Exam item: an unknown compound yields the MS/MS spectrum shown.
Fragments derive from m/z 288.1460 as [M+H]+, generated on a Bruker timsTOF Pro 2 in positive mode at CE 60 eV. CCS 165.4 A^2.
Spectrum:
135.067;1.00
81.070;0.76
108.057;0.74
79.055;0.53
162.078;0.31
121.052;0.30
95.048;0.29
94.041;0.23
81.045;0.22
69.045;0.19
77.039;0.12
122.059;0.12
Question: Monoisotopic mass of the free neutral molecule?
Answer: 287.1382
Question: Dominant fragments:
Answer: 162.078 C7H8N5+; 108.057 C5H6N3+; 95.048 C6H7O+; 81.070 C6H9+; 79.055 C6H7+
Question: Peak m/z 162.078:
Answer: C7H8N5+
Question: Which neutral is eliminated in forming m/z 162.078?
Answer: C7H10O2
Question: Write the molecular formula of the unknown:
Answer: C14H17N5O2
Question: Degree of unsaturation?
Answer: 9
Question: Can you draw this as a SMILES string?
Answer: CCC1CCC(C(=O)Nc2cncnc2-n2cccn2)O1
